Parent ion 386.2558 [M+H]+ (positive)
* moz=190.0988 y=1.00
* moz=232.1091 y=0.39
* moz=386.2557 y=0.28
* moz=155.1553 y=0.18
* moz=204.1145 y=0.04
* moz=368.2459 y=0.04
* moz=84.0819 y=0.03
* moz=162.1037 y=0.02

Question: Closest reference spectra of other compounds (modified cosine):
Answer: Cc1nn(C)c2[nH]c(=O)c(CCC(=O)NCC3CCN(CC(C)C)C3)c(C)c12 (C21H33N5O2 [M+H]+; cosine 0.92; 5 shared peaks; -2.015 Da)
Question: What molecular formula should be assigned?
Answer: C21H31N5O2
Question: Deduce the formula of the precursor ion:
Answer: C21H32N5O2+
Question: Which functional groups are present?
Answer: amide, tertiary amine, pyridine, pyrrolidine, pyrazole
Question: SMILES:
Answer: O=c1[nH]c2c(c(C)nn2C)c(C)c1CCC(=O)N1CCC(CN2CCCC2)C1
Question: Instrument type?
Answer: Bruker timsTOF Pro 2
Question: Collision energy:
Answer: stepped 20/40/60 eV
Question: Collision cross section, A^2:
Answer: 196.1
